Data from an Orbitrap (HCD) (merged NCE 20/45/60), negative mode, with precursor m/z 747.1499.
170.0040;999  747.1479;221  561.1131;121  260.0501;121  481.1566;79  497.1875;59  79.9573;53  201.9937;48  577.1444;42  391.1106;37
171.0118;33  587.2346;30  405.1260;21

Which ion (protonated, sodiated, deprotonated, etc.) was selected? [M-H]-. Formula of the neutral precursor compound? C37H36N2O9S3. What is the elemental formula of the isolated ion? C37H35N2O9S3-. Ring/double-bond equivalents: 21. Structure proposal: c1ccc(C(=C2C=CC(=[N+](CC)Cc3cccc(S(=O)(=O)O)c3)C=C2)c2ccc(N(CC)Cc3cccc(S(=O)(=O)[O-])c3)cc2)c(S(=O)(=O)O)c1. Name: Brillant blue.
